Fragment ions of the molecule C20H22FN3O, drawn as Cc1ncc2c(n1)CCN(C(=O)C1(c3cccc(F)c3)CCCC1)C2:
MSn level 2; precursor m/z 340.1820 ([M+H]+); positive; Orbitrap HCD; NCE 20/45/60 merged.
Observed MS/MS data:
# Short [below 5%]
177.0896 [C9H11N3O+], 134.0710 [C7H8N3+], 109.0757 [C6H9N2+], 82.0648 [C5H8N+], 65.0383 [C5H5+]
# Medium [5-30%]
150.1023 [C8H12N3+], 133.0758 [C8H9N2+], 121.0758 [C7H9N2+], 80.0492 [C5H6N+], 67.0539 [C5H7+]
# Tall [above 30% of base peak]
340.1816 [C20H23FN3O+], 163.0915 [C11H12F+], 109.0445 [C7H6F+]
